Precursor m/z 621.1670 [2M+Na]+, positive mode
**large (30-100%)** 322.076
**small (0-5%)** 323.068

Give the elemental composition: C13H12F3N3O2
Instrument: Bruker timsTOF Pro 2
Energy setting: 20 eV
CCS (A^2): 245.4
